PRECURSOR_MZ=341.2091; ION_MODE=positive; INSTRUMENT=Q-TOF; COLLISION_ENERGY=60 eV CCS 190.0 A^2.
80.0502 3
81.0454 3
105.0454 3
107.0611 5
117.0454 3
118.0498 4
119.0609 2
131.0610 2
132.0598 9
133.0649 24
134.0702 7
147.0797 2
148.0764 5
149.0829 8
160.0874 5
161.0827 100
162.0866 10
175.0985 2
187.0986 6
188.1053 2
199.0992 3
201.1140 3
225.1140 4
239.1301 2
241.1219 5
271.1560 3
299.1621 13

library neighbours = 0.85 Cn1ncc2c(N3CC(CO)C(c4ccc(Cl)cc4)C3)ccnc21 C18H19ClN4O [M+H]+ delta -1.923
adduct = [M+H]+
formula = C18H24N6O
fragments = 299.1621 C15H19N6O+, 161.0827 C8H9N4+, 149.0829 C7H9N4+
smiles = CC(C)n1cc(C2CN(c3ccnc4c3cnn4C)CC2CO)cn1
